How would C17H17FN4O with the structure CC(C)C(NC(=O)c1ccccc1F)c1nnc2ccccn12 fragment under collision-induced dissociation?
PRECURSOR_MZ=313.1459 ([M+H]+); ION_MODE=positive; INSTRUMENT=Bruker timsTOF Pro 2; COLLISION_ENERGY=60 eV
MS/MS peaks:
strong (>30%): 95.0292 120.0561 123.0244
medium (5-30%): 75.0229 93.0449
weak (<5%): 74.0152 78.0338 147.0669
